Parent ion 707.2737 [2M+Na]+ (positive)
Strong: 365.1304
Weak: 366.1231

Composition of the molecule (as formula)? C14H17F3N6O. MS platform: Bruker timsTOF Pro 2. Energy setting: 20/40/60 eV combined. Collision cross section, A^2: 239.1.
